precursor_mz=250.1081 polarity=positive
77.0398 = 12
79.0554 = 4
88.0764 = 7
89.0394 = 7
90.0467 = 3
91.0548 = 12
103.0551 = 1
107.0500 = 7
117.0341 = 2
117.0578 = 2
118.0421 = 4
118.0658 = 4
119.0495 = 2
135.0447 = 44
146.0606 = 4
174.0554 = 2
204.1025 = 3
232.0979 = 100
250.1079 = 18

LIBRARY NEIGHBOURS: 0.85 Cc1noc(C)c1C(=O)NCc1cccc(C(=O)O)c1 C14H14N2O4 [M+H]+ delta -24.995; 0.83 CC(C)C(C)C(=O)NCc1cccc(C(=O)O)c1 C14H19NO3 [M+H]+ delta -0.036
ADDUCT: [M+H]+
NEUTRAL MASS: 249.1001
FORMULA: C13H15NO4
FRAGMENTS: 232.0979 C13H14NO3+, 135.0447 C8H7O2+, 91.0548 C7H7+, 89.0394 C7H5+, 77.0398 C6H5+
SMILES: C1C(OC)CN1C(=O)Cc1cccc(C(=O)O)c1
INSTRUMENT: Bruker timsTOF Pro 2
COLLISION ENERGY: stepped 20/40/60 eV
CCS: 217.9
